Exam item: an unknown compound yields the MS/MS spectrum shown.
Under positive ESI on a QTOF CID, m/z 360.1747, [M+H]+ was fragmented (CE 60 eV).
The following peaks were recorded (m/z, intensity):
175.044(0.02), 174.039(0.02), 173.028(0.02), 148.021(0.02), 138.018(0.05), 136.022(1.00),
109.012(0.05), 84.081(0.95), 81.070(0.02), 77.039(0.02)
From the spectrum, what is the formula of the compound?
C19H25N3O2S
Report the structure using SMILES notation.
O=C(NC1CCC(O)CC1)N1CCCCC1c1nc2ccccc2s1
